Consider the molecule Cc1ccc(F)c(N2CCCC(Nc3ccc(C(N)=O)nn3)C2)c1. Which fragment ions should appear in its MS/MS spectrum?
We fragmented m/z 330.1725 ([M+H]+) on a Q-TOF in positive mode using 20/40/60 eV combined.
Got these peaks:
192.1193: 100
330.1734: 90
205.1095: 83
136.0567: 28
164.0879: 13
150.0722: 10
120.0567: 9
109.0458: 9
138.0722: 6
177.0913: 6
162.1036: 5
163.0644: 5
178.1035: 5
190.1037: 4
176.0879: 3
149.0642: 3
CCS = 176.9
